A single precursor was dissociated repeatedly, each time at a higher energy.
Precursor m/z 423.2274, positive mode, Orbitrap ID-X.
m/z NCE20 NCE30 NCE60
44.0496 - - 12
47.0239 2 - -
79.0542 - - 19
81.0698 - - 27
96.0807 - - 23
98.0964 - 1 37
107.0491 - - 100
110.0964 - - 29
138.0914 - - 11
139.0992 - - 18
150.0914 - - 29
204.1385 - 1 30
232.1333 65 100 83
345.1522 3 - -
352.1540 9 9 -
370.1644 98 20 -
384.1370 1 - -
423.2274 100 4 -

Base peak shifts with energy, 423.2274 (C25H31N2O4+) first, then 107.0491 (C7H7O+) at the top of the ramp.
adduct	[M+H]+
fragments	232.1333 C14H18NO2+, 204.1385 C13H18NO+, 150.0914 C9H12NO+, 139.0992 C8H13NO+, 138.0914 C8H12NO+, 110.0964 C7H12N+, 107.0491 C7H7O+, 98.0964 C6H12N+
formula	C25H30N2O4
smiles	c1cccc(OCC(=O)N2CCCC(COc3ccc(C(=O)N4CCCC4)cc3)C2)c1
name	2-PHENOXY-1-(3-{[4-(PYRROLIDINE-1-CARBONYL)PHENOXY]METHYL}PIPERIDIN-1-YL)ETHAN-1-ONE
